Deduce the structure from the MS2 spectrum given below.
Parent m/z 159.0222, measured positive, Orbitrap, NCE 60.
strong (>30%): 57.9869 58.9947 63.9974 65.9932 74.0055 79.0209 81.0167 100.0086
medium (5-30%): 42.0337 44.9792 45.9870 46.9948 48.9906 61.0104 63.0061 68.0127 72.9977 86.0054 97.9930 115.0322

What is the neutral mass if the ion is [M+H]+? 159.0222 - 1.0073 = 158.0149 Da.
Formula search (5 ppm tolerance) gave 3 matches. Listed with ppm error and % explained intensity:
C5H6N2O2S -0.5 ppm, 79%
C4H8ClFO3 +2.0 ppm, 3%
C3H8FO4P +3.2 ppm, 18%
Note: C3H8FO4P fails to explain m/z 86.0054, but C5H6N2O2S accounts for it as C3H4NS+.
In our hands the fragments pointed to C5H6N2O2S: -0.5 ppm, RDBE 4.
Breaking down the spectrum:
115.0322 C4H7N2S+, loss of carbon dioxide (CO2)
100.0086 C3H4N2S+, loss of C2H3O2
97.9930 C3H2N2S+, loss of C2H5O2
86.0054 C3H4NS+, loss of C2H3NO2
Fragmentation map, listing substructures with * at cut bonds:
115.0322 *c1cnc(NC)s1
100.0086 *Nc1ncc(*)s1
97.9930 *Nc1ncc(*)s1
86.0054 *c1cnc(*)s1
Correct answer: CNc1ncc(C(=O)O)s1 with formula C5H6N2O2S
